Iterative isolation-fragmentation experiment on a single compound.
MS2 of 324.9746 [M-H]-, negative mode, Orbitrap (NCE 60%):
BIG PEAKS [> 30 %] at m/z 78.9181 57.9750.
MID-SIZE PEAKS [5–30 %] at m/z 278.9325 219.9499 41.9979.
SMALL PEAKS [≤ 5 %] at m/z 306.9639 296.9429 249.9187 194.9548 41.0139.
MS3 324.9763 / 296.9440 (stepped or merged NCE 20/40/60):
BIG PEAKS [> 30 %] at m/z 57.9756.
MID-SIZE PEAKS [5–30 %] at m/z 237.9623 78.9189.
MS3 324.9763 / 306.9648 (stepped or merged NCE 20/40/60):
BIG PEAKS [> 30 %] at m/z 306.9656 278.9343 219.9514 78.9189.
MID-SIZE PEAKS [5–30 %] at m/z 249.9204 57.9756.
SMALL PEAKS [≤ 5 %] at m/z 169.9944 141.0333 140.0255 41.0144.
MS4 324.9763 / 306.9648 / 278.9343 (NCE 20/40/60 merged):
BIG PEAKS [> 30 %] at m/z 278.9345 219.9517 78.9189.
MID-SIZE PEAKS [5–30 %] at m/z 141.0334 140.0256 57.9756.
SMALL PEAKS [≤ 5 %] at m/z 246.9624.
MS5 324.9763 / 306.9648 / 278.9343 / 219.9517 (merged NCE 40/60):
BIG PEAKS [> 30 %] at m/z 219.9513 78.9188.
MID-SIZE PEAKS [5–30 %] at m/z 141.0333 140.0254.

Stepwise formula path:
C11H10BrN4OS-, minus C2H4 gives C9H6BrN4OS-
C11H10BrN4OS-, minus H2O gives C11H8BrN4S-, minus C2H4 gives C9H4BrN4S-, minus CHNS gives C8H3BrN3-
Question: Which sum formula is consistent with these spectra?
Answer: C11H11BrN4OS
Question: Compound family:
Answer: Organosulfur compounds > Thioethers > Aryl thioethers
Question: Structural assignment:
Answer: CCSc1nc(=O)c(-c2cc(Br)ccc2N)n[nH]1
